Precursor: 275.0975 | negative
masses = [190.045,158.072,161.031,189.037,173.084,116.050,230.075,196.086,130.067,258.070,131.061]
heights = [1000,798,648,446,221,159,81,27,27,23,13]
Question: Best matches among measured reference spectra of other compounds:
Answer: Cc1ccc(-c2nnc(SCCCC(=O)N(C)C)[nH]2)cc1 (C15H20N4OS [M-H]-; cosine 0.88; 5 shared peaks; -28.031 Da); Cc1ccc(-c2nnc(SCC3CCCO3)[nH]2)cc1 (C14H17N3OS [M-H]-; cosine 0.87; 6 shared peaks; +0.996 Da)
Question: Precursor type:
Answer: [M-H]-
Question: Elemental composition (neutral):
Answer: C13H16N4OS
Question: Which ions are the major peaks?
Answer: 230.075 C12H12N3S-; 190.045 C9H8N3S-; 158.072 C9H8N3-
Question: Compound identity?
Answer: 2-{[5-(4-methylphenyl)-4H-1,2,4-triazol-3-yl]sulfanyl}butanamide
Question: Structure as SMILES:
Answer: CCC(Sc1nnc(-c2ccc(C)cc2)[nH]1)C(N)=O
Question: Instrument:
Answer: Bruker timsTOF Pro 2
Question: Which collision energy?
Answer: 40 eV
Question: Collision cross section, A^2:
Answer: 167.4
